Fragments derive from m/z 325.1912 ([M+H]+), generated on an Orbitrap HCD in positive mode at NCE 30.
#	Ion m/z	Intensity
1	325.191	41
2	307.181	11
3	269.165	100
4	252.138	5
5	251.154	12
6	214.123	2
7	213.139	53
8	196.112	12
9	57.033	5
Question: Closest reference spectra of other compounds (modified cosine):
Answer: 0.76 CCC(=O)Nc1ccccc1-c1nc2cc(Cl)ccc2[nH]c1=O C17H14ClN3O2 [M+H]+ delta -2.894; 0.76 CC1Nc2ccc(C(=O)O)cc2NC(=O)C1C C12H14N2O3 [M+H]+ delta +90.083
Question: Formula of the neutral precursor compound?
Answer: C20H24N2O2
Question: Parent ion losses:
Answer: H2O (water) to 307.181
Question: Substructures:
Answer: amide, benzene ring
Question: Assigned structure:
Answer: c1c(-c2ccc(NC(=O)CC)c(C)c2)ccc(NC(=O)CC)c1C
